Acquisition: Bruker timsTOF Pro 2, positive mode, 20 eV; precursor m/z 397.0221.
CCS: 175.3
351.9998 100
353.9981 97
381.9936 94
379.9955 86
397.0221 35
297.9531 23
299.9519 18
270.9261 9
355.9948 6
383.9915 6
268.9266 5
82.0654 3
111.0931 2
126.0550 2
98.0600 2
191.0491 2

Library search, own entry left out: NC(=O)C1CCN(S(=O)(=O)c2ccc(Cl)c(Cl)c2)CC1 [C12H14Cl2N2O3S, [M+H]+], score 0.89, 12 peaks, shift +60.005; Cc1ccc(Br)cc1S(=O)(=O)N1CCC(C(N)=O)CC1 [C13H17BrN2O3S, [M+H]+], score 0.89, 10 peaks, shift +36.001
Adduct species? [M+H]+
Formula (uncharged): C16H17BrN2O3S
What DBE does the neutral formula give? 9
Q: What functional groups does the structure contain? amide; sulfonamide; benzene ring; piperidine; aryl bromide
Structure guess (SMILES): O=C(N)C1CCN(S(=O)(=O)c2ccc(Br)c3ccccc23)CC1
Exam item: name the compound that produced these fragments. 1-[(4-bromonaphthalen-1-yl)sulfonyl]piperidine-4-carboxamide
